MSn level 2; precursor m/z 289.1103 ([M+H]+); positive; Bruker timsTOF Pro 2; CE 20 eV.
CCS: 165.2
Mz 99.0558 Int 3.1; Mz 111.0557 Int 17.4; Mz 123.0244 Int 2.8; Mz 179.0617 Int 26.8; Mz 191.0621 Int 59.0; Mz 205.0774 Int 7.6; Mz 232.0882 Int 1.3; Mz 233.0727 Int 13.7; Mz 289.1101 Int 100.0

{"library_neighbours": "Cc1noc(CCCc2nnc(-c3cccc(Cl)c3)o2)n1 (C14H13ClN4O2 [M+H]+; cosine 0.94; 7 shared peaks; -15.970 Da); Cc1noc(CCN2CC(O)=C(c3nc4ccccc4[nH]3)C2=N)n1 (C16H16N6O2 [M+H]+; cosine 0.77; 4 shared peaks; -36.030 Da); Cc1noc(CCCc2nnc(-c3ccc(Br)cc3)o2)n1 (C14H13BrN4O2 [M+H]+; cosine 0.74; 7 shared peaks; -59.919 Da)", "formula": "C14H13FN4O2", "precursor_ion": "C14H14FN4O2+", "smiles": "c1(-c2nnc(CCCc3nc(C)no3)o2)ccccc1F", "name": "2-(2-fluorophenyl)-5-[3-(3-methyl-1,2,4-oxadiazol-5-yl)propyl]-1,3,4-oxadiazole"}
